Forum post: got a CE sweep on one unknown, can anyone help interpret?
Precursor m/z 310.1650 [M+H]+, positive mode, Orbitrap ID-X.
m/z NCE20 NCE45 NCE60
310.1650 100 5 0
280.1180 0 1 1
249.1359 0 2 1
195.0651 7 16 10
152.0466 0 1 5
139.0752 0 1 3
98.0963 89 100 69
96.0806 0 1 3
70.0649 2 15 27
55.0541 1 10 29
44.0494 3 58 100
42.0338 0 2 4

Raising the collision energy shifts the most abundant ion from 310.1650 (C16H24NO5+) to 44.0494 (C2H6N+).
Q: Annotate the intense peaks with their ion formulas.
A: 195.0651 C10H11O4+, 98.0963 C6H12N+, 70.0649 C4H8N+, 55.0541 C4H7+, 44.0494 C2H6N+
Q: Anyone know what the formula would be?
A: C16H23NO5
Q: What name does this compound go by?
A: 1-methylpiperidin-4-yl 3,4,5-trimethoxybenzoate
Q: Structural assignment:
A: COc1cc(C(=O)OC2CCN(C)CC2)cc(OC)c1OC
